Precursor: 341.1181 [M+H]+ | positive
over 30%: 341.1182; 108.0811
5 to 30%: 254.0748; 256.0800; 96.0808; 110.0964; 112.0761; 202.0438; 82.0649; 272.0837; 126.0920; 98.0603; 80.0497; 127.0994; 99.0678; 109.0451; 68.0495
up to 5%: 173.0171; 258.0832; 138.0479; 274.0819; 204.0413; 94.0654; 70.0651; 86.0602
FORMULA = C15H18ClFN4O2
FRAGMENTS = 254.0748 C13H14ClFNO+, 112.0761 C6H10NO+, 110.0964 C7H12N+, 108.0811 C7H10N+, 96.0808 C6H10N+
SMILES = OC1(Cn2ccnn2)CCN(CCOc2ccc(F)cc2Cl)C1
NAME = 1-[2-(2-chloro-4-fluorophenoxy)ethyl]-3-[(1H-1,2,3-triazol-1-yl)methyl]pyrrolidin-3-ol
INSTRUMENT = Bruker timsTOF Pro 2
COLLISION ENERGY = 20/40/60 eV combined
CCS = 173.8
